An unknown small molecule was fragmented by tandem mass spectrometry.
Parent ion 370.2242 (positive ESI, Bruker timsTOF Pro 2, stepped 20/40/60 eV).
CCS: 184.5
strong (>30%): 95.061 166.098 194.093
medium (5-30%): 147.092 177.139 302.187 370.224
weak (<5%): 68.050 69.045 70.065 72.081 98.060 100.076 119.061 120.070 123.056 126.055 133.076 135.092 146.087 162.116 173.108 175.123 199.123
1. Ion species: [M+H]+
2. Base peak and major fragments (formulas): 194.093 C9H12N3O2+; 166.098 C8H12N3O+; 95.061 C5H7N2+
3. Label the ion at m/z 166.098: C8H12N3O+
4. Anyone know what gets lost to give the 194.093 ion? C11H16N2
5. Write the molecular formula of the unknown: C20H27N5O2
6. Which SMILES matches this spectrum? CC1CN(C)c2ccccc2N(C(=O)CN(C)C(=O)C(C)n2cccn2)C1
